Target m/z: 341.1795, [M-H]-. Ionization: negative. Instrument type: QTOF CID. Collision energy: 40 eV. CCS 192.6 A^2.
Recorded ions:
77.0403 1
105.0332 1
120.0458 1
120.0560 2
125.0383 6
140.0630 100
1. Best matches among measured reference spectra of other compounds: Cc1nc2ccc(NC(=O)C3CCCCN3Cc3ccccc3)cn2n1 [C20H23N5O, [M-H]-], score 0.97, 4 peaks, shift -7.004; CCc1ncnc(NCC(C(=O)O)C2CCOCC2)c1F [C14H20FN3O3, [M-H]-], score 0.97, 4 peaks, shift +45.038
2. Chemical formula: C19H23FN4O
3. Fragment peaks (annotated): 140.0630 C6H7FN3-
4. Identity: N-[(1-benzoylpiperidin-4-yl)methyl]-6-ethyl-5-fluoropyrimidin-4-amine
5. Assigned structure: CCc1ncnc(NCC2CCN(C(=O)c3ccccc3)CC2)c1F
